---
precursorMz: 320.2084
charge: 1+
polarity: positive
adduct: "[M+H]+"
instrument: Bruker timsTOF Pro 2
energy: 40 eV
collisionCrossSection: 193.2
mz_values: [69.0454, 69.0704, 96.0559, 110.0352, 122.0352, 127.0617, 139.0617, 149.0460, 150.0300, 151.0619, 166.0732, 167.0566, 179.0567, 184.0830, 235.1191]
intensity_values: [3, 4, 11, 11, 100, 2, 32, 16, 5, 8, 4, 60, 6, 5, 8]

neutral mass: 319.2008
formula: C16H25N5O2
smiles: CC(C)=CCNC(=O)Nc1cnn(CC(=O)NC2CCCC2)c1
